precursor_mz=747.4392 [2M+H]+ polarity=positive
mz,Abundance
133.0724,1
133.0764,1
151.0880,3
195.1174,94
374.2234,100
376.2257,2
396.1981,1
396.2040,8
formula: C24H27N3O
fragments: 374.2234 C24H28N3O+; 195.1174 C15H15+; 151.0880 C8H11N2O+
smiles: Cc1cc(C)cc(-c2ccc(CNCCC(=O)NCc3ccccn3)cc2)c1
instrument: Bruker timsTOF Pro 2
collision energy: stepped 20/40/60 eV
ccs: 286.5
